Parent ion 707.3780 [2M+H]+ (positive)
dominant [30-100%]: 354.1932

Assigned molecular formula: C19H23N5O2. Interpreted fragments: 354.1932 C19H24N5O2+. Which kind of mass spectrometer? Bruker timsTOF Pro 2. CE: 20 eV. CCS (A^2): 254.1.
